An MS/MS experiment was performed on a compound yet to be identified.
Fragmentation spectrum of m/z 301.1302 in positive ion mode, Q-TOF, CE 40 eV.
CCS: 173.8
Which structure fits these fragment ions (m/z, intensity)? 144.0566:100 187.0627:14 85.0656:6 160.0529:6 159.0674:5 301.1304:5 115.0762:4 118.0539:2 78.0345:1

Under [M+H]+, neutral M equals 301.1302 - 1.0073 = 300.1229 Da.
Accurate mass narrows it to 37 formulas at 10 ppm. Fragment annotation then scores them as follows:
C12H17FN4O4 -1.5 ppm, 100%
C15H16N4O3 +2.3 ppm, 100%
C13H21N2O4P -3.2 ppm, 100%
C14H21ClN2O3 -3.8 ppm, 100%
Fragment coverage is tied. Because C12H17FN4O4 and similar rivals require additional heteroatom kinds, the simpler C15H16N4O3 is chosen (+2.3 ppm; RDBE 10).
Major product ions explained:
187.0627 C9H7N4O+, loss of C6H10O2
159.0674 C8H7N4+, loss of C7H10O3
115.0762 C6H11O2+, loss of C9H6N4O
85.0656 C5H9O+, loss of C10H8N4O2
The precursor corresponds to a C15H16N4O3 species with structure COC1(c2nc(-c3cnc4ccccn34)no2)CCOCC1.
